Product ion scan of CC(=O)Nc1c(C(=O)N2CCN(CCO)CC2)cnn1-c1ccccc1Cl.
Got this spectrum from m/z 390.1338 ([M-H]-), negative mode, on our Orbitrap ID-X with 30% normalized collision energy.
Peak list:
- over 30%: 169.0647; 312.1451 [C16H18N5O2-]; 390.1329 [C18H21ClN5O3-]
- 5 to 30%: 170.0680; 180.0570 [C11H6N3-]; 262.1293; 348.1219 [C16H19ClN5O2-]; 354.1578 [C18H20N5O3-]
